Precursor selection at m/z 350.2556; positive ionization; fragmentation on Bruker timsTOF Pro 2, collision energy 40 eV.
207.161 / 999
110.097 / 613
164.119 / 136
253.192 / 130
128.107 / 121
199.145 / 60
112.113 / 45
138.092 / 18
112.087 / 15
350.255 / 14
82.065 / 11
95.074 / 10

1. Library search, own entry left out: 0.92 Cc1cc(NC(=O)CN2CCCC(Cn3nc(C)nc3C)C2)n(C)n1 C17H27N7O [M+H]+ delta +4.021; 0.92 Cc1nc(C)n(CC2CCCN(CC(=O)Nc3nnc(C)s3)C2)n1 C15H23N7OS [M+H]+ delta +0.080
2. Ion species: [M+H]+
3. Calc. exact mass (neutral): 349.2478
4. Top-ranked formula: C18H31N5O2
5. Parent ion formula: C18H32N5O2+
6. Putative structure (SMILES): CCC1CN(C(=O)CN2CCCC(Cn3nc(C)nc3C)C2)CCO1
